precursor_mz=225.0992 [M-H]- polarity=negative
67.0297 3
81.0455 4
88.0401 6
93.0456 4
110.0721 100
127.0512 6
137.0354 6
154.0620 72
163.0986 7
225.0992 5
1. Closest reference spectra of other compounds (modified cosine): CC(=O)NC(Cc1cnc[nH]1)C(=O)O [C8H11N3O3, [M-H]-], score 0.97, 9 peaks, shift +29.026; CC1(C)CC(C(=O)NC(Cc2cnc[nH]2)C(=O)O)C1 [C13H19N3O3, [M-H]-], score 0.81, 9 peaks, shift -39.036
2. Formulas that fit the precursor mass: C7H16F2N4S (+0.5 ppm), C9H14N4O3 (-0.5 ppm)
3. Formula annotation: C9H14N4O3
4. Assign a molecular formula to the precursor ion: C9H13N4O3-
5. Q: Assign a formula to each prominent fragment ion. 163.0986 C8H11N4-, 154.0620 C6H8N3O2-, 137.0354 C6H5N2O2-, 127.0512 C5H7N2O2-, 110.0721 C5H8N3-
6. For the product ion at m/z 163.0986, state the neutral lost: CH2O3
7. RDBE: 5
8. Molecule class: Peptidomimetics / Hybrid peptides
9. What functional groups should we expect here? carboxylic acid; amide; primary amine; imidazole
10. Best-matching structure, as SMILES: NCCC(=O)NC(Cc1cnc[nH]1)C(=O)O
11. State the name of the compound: L-Carnosine
12. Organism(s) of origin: Homo sapiens
13. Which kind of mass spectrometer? Orbitrap ID-X
14. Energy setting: NCE 30
